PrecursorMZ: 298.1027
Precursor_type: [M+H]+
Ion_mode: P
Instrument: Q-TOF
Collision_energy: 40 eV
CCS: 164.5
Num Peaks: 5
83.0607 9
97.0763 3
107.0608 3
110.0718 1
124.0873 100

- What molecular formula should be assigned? C13H16FN3O2S
- Connectivity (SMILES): Cc1ccc(S(=O)(=O)Nc2c(C)c(C)nn2C)cc1F
- Identified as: 3-fluoro-4-methyl-N-(1,3,4-trimethyl-1H-pyrazol-5-yl)benzene-1-sulfonamide
